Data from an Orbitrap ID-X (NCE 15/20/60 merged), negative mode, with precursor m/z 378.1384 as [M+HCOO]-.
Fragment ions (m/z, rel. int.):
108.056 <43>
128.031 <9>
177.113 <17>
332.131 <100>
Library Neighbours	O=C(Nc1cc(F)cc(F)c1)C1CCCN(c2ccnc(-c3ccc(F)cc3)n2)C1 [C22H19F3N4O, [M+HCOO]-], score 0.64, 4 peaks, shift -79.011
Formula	C16H17F2N5O
Precursor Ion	C17H18F2N5O3-
Neutral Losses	CH2O2 (formic acid from the adduct) to 332.131
Smiles	Cc1ccc(N2CCN(C(=O)Nc3cc(F)cc(F)c3)CC2)nn1
